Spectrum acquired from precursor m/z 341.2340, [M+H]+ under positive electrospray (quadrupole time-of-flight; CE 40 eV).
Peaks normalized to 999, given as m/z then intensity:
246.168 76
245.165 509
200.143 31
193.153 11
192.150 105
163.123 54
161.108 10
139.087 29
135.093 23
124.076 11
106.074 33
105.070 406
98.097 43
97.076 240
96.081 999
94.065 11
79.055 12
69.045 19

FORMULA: C20H28N4O
SMILES: CCn1ccnc1C1CCCCN1CC(=O)NCc1ccc(C)cc1
